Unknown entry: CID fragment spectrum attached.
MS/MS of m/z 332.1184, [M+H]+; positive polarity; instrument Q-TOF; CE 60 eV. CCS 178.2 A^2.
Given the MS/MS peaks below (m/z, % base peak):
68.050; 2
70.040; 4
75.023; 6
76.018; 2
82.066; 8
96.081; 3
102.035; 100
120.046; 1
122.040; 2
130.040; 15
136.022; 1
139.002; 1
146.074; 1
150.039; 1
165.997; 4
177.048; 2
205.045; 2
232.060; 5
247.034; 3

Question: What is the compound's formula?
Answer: C15H17N5O2S
Question: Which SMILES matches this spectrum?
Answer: N#Cc1ccc(S(=O)(=O)N2CCCC(Cn3cncn3)C2)cc1
Question: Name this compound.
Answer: 4-({3-[(1H-1,2,4-triazol-1-yl)methyl]piperidin-1-yl}sulfonyl)benzonitrile
